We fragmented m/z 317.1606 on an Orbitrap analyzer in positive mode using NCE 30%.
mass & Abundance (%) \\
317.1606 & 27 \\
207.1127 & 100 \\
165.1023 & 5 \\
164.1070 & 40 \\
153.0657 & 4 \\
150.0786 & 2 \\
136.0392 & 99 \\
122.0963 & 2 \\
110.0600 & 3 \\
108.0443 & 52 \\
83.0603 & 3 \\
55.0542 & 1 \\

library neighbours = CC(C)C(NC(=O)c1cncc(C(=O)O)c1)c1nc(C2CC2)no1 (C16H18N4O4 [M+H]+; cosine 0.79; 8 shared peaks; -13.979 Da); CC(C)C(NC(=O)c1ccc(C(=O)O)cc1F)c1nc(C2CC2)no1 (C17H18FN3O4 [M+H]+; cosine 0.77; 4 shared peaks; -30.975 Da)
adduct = [M+H]+
neutral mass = 316.1535
candidate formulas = C16H20N4O3 (-0.7 ppm), C16H28O2S2 (+0.8 ppm), C15H24O7 (+3.5 ppm), C9H17FN10O2 (+4.2 ppm), C13H26F2O4S (+4.2 ppm); 20 CHNOPSFCl formulas within 5 ppm
formula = C16H20N4O3
groups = amide; pyridine
smiles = CC(C)C(NC(=O)c1cccc(=O)n1C)c1nc(C2CC2)no1
